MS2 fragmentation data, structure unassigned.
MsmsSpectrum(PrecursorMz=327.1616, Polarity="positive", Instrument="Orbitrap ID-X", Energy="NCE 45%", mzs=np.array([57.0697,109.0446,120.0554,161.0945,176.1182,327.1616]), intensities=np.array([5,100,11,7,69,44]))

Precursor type [M+H]+; M(neutral) = 327.1616 - 1.0073 = 326.1543 Da.
21 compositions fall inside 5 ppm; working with C18H19FN4O (+0.1 ppm; RDBE 11).
Fragment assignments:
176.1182 C10H14N3+, loss of C8H6FNO
161.0945 C9H11N3+, loss of C9H9FNO
120.0554 C6H6N3+, loss of C12H14FNO
109.0446 C7H6F+, loss of C11H14N4O; fluorobenzyl
57.0697 C4H9+, loss of C14H11FN4O; butyl cation
Bond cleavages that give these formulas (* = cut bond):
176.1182 *c1ccc2nc(C(C)(C)C)cn2n1
120.0554 *c1cn2nc(*)ccc2n1
109.0446 *Cc1ccccc1F
57.0697 *C(C)(C)C
The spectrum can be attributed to 2-tert-butyl-N-[(2-fluorophenyl)methyl]imidazo[1,2-b]pyridazine-6-carboxamide, C18H19FN4O, CC(C)(C)c1cn2nc(C(=O)NCc3ccccc3F)ccc2n1.
